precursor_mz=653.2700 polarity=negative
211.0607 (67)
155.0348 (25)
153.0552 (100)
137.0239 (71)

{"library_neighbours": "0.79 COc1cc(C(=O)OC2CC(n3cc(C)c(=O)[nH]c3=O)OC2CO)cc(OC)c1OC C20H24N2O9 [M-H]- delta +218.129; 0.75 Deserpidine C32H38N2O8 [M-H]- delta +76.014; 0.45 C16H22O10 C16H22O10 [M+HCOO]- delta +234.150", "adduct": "[M+HCOO]-", "formula": "C33H40N2O9", "name": "reserpine", "smiles": "COC(=O)C1C2CC3c4[nH]c5cc(OC)ccc5c4CCN3CC2CC(OC(=O)c2cc(OC)c(OC)c(OC)c2)C1OC", "main_family": "Apocynaceae", "instrument": "Orbitrap ID-X", "collision_energy": "60% (normalized)"}
